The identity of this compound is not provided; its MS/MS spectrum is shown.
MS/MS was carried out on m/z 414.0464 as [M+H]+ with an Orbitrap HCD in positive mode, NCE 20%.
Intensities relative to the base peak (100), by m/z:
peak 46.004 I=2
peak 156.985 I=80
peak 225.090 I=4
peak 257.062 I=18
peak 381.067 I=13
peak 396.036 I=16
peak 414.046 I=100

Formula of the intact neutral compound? C20H13ClFN3O2S
What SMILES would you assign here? CN1C(=O)c2cccnc2Sc2cc(NC(=O)c3c(F)cccc3Cl)ccc21
